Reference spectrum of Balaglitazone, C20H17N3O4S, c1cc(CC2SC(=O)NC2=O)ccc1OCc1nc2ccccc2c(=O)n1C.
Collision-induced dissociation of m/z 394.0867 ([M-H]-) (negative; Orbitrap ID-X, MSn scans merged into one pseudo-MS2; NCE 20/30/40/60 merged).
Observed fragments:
large (above 30% of base peak):
102.0348 151.0222 179.0169 214.0617
medium (5-30%):
71.9673 72.9751 117.0345 119.0502 144.0329 145.0294 150.0144 159.0563 199.0383 288.0439 394.0852
small (below 5%):
149.0066
